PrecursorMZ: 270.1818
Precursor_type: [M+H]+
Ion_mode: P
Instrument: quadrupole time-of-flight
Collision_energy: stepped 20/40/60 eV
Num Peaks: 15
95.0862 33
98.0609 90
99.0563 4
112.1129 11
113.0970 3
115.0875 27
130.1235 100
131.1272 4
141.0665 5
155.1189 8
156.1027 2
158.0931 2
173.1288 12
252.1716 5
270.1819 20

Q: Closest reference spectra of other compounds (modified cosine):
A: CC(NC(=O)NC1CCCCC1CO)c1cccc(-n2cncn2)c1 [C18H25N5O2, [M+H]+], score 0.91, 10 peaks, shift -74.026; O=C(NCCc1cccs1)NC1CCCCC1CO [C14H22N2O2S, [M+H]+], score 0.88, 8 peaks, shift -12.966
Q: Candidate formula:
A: C13H23N3O3
Q: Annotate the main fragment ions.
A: 173.1288 C8H17N2O2+; 130.1235 C7H16NO+; 115.0875 C5H11N2O+; 98.0609 C5H8NO+; 95.0862 C7H11+
Q: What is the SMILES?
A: CN1CC(NC(=O)NCC2CCC(C)(C)O2)CC1=O
